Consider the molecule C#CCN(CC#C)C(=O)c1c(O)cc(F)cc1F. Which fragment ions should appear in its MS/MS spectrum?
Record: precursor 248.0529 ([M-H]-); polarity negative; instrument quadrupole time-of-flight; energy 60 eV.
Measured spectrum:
#mass,intensity
80.007,336
86.004,92
89.003,999
90.034,308
100.013,922
109.009,91
128.008,87
129.015,213
